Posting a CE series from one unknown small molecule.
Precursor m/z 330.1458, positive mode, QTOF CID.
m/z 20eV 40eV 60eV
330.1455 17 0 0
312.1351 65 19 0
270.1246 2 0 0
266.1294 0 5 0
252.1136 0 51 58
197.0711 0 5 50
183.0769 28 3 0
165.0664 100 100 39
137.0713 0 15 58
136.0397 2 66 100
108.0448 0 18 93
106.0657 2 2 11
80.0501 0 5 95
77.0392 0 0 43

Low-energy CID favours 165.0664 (C8H9N2O2+), whereas high-energy CID favours 136.0397 (C7H6NO2+).
Which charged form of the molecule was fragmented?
[M+H]+
MS2 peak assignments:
312.1351 C17H18N3O3+, 252.1136 C15H14N3O+, 165.0664 C8H9N2O2+, 137.0713 C7H9N2O+, 136.0397 C7H6NO2+, 108.0448 C6H6NO+, 106.0657 C7H8N+, 77.0392 C6H5+
Elemental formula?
C17H19N3O4
Enter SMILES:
C(CC(=O)O)c1ccc(NC(=O)c2c(C)c(C)nn(C)c2=O)cc1
